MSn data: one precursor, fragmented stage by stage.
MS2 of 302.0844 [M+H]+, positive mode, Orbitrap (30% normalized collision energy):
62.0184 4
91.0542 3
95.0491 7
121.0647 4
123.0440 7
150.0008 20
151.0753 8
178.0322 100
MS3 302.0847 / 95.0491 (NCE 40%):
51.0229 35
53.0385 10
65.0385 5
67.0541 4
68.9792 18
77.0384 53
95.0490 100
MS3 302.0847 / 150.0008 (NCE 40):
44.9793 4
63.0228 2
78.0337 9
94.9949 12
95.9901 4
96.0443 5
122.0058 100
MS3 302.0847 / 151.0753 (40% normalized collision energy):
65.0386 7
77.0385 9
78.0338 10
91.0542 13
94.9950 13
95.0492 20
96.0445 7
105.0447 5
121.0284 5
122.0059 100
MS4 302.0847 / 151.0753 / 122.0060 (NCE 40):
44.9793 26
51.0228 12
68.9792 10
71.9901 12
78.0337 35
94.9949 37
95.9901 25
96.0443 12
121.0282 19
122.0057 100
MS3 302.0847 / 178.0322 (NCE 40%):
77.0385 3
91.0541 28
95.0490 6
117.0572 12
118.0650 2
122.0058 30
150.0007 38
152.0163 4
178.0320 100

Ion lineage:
C16H16NO3S+, minus C10H9NO2S gives C6H7O+
C16H16NO3S+, minus C9H12O2 gives C7H4NOS+
C16H16NO3S+, minus C7H5NOS gives C9H11O2+
C16H16NO3S+, minus C7H8O2 gives C9H8NOS+
Q: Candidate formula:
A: C16H15NO3S
Q: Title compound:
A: 2-(2-benzoxazol-2-ylthioethoxy)-1-methoxybenzene
Q: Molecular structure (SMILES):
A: c1cccc(OCCSc2nc3ccccc3o2)c1OC
